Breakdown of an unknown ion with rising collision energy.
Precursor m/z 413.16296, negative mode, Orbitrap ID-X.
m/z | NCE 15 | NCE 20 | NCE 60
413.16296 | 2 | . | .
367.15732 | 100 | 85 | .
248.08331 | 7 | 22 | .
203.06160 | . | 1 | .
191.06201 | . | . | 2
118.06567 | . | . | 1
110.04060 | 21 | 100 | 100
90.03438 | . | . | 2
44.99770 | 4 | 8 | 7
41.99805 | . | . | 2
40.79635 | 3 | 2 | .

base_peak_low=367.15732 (C20H20FN4O2-); base_peak_high=110.04060 (C6H5FN-)
adduct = [M+HCOO]-
formula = C20H21FN4O2
smiles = O=C(Nc1ccc(F)cc1)NC1CCN(C(=O)N2CCc3ccccc32)C1
